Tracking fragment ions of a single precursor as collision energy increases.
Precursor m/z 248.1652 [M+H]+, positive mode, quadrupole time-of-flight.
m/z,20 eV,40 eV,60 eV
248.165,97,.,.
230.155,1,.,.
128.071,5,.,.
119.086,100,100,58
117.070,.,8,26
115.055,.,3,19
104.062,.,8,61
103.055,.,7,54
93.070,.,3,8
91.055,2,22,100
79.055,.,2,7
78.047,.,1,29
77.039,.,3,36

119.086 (C9H11+) dominates at low energy and 91.055 (C7H7+) at high energy.
Question: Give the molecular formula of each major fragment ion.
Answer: 119.086 C9H11+; 117.070 C9H9+; 115.055 C9H7+; 104.062 C8H8+; 103.055 C8H7+; 91.055 C7H7+; 78.047 C6H6+; 77.039 C6H5+
Question: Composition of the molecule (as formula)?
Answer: C15H21NO2
Question: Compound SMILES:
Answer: CCc1cccc(CN2CCC(C(=O)O)CC2)c1
